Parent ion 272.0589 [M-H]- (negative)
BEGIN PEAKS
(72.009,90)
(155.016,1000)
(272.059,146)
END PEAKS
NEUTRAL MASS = 273.0671
FORMULA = C11H15NO5S
SMILES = Cc1ccc(S(=O)(=O)NC(C(=O)O)C(C)O)cc1
INSTRUMENT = Orbitrap ID-X
COLLISION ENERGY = NCE 20%
